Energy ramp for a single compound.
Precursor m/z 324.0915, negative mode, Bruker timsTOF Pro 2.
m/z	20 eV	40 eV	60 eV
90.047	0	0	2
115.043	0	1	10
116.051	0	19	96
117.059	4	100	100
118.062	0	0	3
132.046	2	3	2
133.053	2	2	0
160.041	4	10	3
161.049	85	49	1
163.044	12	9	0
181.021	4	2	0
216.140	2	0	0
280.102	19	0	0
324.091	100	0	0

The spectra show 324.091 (C15H18NO5S-) as the strongest signal at low energy, with 117.059 (C8H7N-) taking its place at high energy.
adduct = [M-H]-
formula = C15H19NO5S
smiles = COC1(CS(=O)(=O)N2CCc3cc(C(=O)O)ccc32)CCC1
name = 1-[(1-methoxycyclobutyl)methanesulfonyl]-2,3-dihydro-1H-indole-5-carboxylic acid
